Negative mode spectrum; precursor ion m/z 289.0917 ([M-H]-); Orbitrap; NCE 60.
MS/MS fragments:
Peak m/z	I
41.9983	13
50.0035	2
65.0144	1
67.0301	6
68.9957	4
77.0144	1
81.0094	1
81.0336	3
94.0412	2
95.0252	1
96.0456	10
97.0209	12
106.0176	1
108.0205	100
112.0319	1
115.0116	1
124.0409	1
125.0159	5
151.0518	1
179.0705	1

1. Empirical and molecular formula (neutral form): C11H13F3N4O2
2. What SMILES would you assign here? O=C1CCCC(C(=O)Nc2cnn(CC(F)(F)F)c2)N1
